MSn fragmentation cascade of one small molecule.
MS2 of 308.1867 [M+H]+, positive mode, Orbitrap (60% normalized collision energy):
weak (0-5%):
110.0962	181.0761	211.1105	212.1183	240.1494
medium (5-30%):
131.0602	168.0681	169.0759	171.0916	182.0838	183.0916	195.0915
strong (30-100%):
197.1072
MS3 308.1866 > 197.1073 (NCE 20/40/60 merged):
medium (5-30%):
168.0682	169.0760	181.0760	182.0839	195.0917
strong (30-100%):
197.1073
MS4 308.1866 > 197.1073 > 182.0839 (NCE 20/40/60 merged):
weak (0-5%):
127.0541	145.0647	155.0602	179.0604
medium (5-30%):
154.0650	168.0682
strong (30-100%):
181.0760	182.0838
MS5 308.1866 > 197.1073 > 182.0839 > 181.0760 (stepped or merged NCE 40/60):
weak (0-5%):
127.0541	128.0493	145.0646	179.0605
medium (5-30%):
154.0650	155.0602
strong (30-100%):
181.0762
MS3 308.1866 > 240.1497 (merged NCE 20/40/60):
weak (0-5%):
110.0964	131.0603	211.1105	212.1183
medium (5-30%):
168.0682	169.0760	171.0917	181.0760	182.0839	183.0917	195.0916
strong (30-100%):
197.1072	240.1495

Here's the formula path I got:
C18H22N5+ -(C5H9N3)-> C13H13N2+ -(CH3)-> C12H10N2+ -(H)-> C12H9N2+
C18H22N5+ -(C3H4N2)-> C15H18N3+
Proposed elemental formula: C18H21N5
Output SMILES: C1CC(c2ccc3cccnc3n2)CCN1CCn1cccn1
